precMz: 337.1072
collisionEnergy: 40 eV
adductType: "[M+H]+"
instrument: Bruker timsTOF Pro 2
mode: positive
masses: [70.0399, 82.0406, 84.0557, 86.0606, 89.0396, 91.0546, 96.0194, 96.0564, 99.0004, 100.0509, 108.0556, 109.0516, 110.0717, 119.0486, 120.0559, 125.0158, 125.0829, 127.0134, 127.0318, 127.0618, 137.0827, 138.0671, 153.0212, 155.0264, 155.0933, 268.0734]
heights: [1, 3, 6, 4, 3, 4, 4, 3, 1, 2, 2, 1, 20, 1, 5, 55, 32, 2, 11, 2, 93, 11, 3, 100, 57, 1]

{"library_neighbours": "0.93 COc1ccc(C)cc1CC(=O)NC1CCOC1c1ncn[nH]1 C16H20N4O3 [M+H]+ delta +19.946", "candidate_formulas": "C8H16F4N6O2S (+2.3 ppm), C15H17ClN4O3 (+3.0 ppm), C15H16F4O4 (+4.3 ppm), C12H21Cl2F3N2O (+4.8 ppm), C13H16F4N4S (-9.7 ppm); 94 CHNOPSFCl formulas within 10 ppm", "formula": "C15H17ClN4O3", "precursor_ion": "C15H18ClN4O3+", "fragments": "155.0933 C6H11N4O+, 155.0264 C8H8ClO+, 137.0827 C6H9N4+", "rdbe": "9", "smiles": "COc1ccc(Cl)cc1CC(=O)NC1CCOC1c1ncn[nH]1"}
